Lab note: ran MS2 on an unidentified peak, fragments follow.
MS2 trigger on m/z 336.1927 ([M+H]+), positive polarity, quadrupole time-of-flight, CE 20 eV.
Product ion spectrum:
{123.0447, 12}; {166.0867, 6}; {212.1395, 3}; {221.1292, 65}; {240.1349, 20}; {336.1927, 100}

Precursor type [M+H]+; M(neutral) = 336.1927 - 1.0073 = 335.1854 Da.
Within 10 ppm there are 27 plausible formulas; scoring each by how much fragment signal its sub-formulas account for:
C14H26FN3O5 -0.7 ppm, 94%
C10H25N9O2S +0.7 ppm, 100%
C17H25N3O4 +2.7 ppm, 100%
C15H22FN7O -4.7 ppm, 100%
C11H26N7O3P +5.8 ppm, 100%
Equal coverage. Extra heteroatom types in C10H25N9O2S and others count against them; C17H25N3O4 stands (+2.7 ppm, RDBE 7).
The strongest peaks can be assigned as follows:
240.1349 C11H18N3O3+, loss of C6H8O
221.1292 C12H17N2O2+, loss of C5H9NO2
212.1395 C10H18N3O2+, loss of C7H8O2
166.0867 C9H12NO2+, loss of C8H14N2O2
123.0447 C7H7O2+, loss of C10H19N3O2
The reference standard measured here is 2-[4-(3,5-dimethylfuran-2-carbonyl)piperazin-1-yl]-1-(morpholin-4-yl)ethan-1-one, C17H25N3O4, Cc1cc(C)c(C(=O)N2CCN(CC(=O)N3CCOCC3)CC2)o1.
